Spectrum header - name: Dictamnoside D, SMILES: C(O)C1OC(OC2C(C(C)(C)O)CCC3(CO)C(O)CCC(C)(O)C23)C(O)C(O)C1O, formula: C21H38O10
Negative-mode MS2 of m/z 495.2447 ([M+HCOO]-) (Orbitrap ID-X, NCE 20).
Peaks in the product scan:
59.0135 26
71.0134 17
89.0240 56
101.0239 19
113.0239 13
119.0346 33
143.0346 16
161.0454 22
179.0555 100
287.1847 26
449.2377 57
